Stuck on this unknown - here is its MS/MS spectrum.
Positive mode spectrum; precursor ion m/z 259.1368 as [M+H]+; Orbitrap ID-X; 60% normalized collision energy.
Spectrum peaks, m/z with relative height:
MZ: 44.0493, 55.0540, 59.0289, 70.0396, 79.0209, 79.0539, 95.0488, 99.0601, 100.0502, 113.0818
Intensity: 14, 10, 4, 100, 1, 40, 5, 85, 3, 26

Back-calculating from [M+H]+, 259.1368 - 1.0073 yields a neutral mass of 258.1295 Da.
4 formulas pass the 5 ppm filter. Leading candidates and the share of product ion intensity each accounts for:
C11H16F2N4O +1.2 ppm, 100%
C13H20ClFN2 -1.5 ppm, 53%
C13H22O3S +2.2 ppm, 19%
Result: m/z 70.0396 explained (C2H4N3+, C11H16F2N4O); not explained (C13H20ClFN2).
Final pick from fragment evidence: C11H16F2N4O, at +1.2 ppm, RDBE 5.
Fragment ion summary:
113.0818 C4H9N4+, loss of C7H8F2O
99.0601 C6H8F+, loss of C5H9FN4O
79.0539 C6H7+, loss of C5H10F2N4O
70.0396 C2H4N3+, loss of C9H13F2NO
44.0493 C2H6N+, loss of C9H11F2N3O
Our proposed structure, CN(Cc1ncn[nH]1)C(=O)C1CCC(F)(F)CC1, matches the formula C11H16F2N4O.
